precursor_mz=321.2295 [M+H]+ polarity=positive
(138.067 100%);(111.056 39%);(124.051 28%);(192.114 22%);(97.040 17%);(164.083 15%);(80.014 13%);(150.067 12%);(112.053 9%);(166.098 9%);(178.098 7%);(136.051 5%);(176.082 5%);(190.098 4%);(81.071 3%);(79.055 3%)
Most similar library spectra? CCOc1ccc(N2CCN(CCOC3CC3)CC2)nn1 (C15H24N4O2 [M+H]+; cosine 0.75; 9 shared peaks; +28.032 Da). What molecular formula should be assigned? C17H28N4O2. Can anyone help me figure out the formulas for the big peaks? 192.114 C10H14N3O+; 138.067 C6H8N3O+; 124.051 C5H6N3O+; 111.056 C5H7N2O+; 97.040 C4H5N2O+. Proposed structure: CCOc1ccc(N2CCCC(CNC(=O)C(C)(C)C)C2)nn1. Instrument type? Bruker timsTOF Pro 2. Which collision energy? 60 eV.
